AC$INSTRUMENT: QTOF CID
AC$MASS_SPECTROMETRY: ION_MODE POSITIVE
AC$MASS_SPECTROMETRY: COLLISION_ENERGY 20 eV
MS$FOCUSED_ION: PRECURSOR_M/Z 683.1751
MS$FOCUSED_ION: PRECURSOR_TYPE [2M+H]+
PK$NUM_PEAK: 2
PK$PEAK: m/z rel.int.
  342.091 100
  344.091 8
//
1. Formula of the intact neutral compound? C17H15N3O3S
2. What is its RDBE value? 12
